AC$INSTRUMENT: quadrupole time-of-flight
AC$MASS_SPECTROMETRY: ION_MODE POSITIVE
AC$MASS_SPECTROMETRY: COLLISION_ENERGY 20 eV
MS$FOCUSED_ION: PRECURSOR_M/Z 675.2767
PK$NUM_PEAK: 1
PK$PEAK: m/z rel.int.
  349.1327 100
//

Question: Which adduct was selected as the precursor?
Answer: [2M+Na]+
Question: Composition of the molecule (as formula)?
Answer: C19H19FN2O2
Question: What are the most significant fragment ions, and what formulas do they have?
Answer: 349.1327 C19H19FN2NaO2+
